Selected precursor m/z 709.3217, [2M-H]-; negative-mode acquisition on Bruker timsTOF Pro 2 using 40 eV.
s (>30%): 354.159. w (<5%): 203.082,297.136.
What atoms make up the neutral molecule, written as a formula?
C18H21N5O3
Functional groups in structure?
amide; benzene ring; pyrazole
Elucidated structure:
CNC(=O)Cn1nc(NC(=O)c2cccc(C(=O)NC3CC3)c2)cc1C
